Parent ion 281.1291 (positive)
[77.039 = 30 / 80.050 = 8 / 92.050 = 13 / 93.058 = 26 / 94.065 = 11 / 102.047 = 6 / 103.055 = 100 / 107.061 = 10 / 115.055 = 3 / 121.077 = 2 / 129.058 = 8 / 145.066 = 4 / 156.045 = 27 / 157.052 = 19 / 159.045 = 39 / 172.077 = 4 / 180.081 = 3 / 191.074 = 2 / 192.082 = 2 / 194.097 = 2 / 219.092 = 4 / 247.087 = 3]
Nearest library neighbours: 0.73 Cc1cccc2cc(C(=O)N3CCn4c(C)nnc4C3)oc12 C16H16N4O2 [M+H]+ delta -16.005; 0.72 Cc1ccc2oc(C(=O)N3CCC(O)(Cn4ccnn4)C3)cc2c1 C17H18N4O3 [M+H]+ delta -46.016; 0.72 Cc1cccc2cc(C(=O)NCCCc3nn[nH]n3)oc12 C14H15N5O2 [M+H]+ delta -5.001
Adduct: [M+H]+
Formula: C17H16N2O2
Predicted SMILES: Cc1ccc2oc(C(=O)N(C)Cc3cccnc3)cc2c1
Best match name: N,5-dimethyl-N-[(pyridin-3-yl)methyl]-1-benzofuran-2-carboxamide
Instrument: Bruker timsTOF Pro 2
Energy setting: 60 eV
CCS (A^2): 174.9
